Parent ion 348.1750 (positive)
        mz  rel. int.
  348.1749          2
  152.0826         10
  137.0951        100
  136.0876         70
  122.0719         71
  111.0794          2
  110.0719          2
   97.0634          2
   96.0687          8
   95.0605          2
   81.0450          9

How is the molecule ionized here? [M+H]+. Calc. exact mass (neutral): 347.1667. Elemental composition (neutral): C18H25N3O2S. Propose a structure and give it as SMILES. Cc1ccc(C(C)(C)C)cc1S(=O)(=O)Cc1nnc(C2CC2)n1C. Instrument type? Bruker timsTOF Pro 2. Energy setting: 40 eV. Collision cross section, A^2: 189.4.
